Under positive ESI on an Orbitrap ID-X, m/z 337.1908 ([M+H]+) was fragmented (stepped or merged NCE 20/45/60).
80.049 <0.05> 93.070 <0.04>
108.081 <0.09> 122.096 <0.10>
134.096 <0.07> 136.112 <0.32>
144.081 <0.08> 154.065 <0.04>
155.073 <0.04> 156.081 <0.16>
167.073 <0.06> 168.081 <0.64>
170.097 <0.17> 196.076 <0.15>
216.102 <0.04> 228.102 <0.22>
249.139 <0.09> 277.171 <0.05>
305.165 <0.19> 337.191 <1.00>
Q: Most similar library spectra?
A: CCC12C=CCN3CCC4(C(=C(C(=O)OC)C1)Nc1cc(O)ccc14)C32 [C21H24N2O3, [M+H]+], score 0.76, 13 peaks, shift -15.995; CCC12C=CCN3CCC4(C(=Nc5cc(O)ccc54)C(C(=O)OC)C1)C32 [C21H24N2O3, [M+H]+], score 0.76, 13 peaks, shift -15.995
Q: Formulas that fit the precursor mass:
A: C21H24N2O2 (-0.8 ppm), C16H24F4N2O (+3.1 ppm), C14H21FN8O (+3.8 ppm); 15 CHNOPSFCl formulas within 5 ppm
Q: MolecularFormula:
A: C21H24N2O2
Q: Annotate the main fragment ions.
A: 305.165 C20H21N2O+, 228.102 C14H14NO2+, 170.097 C12H12N+, 168.081 C12H10N+, 136.112 C9H14N+
